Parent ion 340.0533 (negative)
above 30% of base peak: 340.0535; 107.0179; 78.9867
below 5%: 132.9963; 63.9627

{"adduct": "[M-H]-", "formula": "C14H16ClN3O3S", "fragments": "132.9963 C4H5O3S-; 107.0179 C3H7O2S-; 78.9867 CH3O2S-", "groups": "amide, sulfone, benzene ring, pyrazole, aryl chloride", "name": "N-[1-(3-chlorophenyl)-3-methyl-1H-pyrazol-5-yl]-2-(ethanesulfonyl)acetamide", "smiles": "O=S(=O)(CC)CC(=O)Nc1cc(C)nn1-c1cccc(Cl)c1", "instrument": "Bruker timsTOF Pro 2", "collision_energy": "20 eV", "ccs": "178.2"}
